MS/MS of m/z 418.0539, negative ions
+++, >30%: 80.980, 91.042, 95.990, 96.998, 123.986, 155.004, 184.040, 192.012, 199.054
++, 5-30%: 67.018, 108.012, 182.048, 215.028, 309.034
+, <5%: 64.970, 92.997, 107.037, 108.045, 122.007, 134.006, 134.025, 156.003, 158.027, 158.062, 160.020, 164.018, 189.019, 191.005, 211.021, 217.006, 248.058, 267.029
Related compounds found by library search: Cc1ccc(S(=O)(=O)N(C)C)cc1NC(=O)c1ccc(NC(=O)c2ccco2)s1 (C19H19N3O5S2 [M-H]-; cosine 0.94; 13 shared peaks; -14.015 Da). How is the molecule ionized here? [M-H]-. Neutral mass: 419.0610. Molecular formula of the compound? C18H17N3O5S2. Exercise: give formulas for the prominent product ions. 215.028 C11H7N2OS-, 199.054 C8H11N2O2S-, 192.012 C9H6NO2S-, 155.004 C6H5NO2S-, 123.986 C5H2NOS-, 108.012 C2H6NO2S-, 95.990 C4H2NS-, 80.980 C4HS-. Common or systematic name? N-(5-{[3-(dimethylsulfamoyl)phenyl]carbamoyl}thiophen-2-yl)furan-2-carboxamide. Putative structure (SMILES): o1cccc1C(=O)Nc1ccc(C(=O)Nc2cccc(S(=O)(=O)N(C)C)c2)s1. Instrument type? Bruker timsTOF Pro 2. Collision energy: 60 eV. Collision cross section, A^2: 216.5.
